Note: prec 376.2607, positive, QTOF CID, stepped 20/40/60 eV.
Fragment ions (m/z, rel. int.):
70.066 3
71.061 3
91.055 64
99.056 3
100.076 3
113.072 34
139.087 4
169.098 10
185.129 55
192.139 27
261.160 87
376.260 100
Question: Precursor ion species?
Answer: [M+H]+
Question: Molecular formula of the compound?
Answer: C21H33N3O3
Question: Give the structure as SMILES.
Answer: CC1(C)COCCN1CCNC(=O)N1CCC(COCc2ccccc2)C1
